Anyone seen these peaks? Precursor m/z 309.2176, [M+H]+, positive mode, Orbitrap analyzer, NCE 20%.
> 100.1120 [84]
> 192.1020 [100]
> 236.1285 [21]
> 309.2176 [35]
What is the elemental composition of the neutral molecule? C17H28N2O3. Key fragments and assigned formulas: 236.1285 C13H18NO3+, 192.1020 C11H14NO2+, 100.1120 C6H14N+. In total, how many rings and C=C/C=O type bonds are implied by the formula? 5. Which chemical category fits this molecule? Benzoic acids and derivatives. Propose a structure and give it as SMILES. CCCCOc1cc(C(=O)OCCN(CC)CC)ccc1N. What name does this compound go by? Oxybuprocaine.
